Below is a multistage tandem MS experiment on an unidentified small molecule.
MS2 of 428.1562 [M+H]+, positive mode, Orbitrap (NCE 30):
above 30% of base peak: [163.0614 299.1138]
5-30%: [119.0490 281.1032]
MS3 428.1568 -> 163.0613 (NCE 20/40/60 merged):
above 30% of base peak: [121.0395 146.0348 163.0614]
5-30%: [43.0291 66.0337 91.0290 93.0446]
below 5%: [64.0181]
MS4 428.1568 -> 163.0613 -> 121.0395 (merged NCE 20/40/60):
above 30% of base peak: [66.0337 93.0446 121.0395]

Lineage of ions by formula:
C20H22N5O6+ -(C13H15NO5)-> C7H7N4O+ -(CH2N2)-> C6H5N2O+
{"formula": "C20H21N5O6", "name": "(2S)-2-[[4-[2-(4-hydroxy-2-imino-1,7-dihydropyrrolo[2,3-d]pyrimidin-5-yl)ethyl]benzoyl]amino]pentanedioic acid", "smiles": "Nc1nc(=O)c2c(CCc3ccc(C(=O)NC(CCC(=O)O)C(=O)O)cc3)c[nH]c2[nH]1"}
